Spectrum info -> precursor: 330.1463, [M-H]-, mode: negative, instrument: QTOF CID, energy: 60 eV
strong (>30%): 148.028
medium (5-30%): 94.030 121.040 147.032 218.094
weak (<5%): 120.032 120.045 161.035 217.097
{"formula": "C17H21N3O4", "groups": "amide; lactam; benzene ring; pyrrolidine", "smiles": "CC(C)C(=O)N1CCCC1C(=O)Nc1ccc2c(c1)NC(=O)CO2"}
